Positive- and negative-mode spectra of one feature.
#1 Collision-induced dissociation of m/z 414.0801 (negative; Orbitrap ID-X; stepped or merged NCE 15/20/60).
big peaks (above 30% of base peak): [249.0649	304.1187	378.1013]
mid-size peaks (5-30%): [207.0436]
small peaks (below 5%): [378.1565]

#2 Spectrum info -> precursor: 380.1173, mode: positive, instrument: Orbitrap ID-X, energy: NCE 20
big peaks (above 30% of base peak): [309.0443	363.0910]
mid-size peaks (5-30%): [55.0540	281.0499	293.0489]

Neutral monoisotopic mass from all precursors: 379.1107 from 414.0801 as [M+Cl]-, 379.1100 from 380.1173 as [M+H]+.
Question: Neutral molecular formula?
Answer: C19H17N5O2S
Question: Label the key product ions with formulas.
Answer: from the [M+Cl]- precursor, 378.1013 C19H16N5O2S-
Question: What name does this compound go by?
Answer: BAY 60-6583
Question: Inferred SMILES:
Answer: N#Cc1c(N)nc(SCC(N)=O)c(C#N)c1-c1ccc(OCC2CC2)cc1
